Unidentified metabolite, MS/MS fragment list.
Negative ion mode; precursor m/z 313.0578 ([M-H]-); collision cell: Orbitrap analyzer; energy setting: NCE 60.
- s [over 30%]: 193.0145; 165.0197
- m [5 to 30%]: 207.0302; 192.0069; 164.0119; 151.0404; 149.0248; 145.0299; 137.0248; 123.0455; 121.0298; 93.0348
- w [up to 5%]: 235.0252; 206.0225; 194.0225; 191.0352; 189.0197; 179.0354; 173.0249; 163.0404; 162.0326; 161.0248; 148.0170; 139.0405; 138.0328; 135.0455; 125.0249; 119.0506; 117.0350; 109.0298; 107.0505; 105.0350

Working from [M-H]-: M = 313.0578 + 1.0073 = 314.0651 Da.
For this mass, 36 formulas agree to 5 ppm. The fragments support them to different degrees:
C14H10N4O5 -0.1 ppm, 99%
C12H12F2N4O2S +0.6 ppm, 98%
C11H11FN4O6 -3.8 ppm, 100%
C13H14O9 +4.1 ppm, 100%
Fragment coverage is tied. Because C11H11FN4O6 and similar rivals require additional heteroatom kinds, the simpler C13H14O9 is chosen (+4.1 ppm; RDBE 7).
Consistent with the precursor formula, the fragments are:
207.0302 C10H7O5-, loss of C3H6O4
193.0145 C9H5O5-, loss of C4H8O4
165.0197 C8H5O4-, loss of C5H8O5
151.0404 C8H7O3-, loss of C5H6O6
149.0248 C8H5O3-, loss of C5H8O6
137.0248 C7H5O3-, loss of C6H8O6
123.0455 C7H7O2-, loss of C6H6O7
Rough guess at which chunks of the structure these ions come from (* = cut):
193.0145 *C1OC(=O)c2cc(O)c(O)c(O)c2C1*
What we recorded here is Norbergenin, with formula C13H14O9 and SMILES O=C1OC2C(OC(CO)C(O)C2O)c2c1cc(O)c(O)c2O.
Which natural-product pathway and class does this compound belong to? Shikimates and Phenylpropanoids > Coumarins > Isocoumarins
Taxa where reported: Ardisia japonica, Mallotus philippinensis, Mallotus japonicus and others
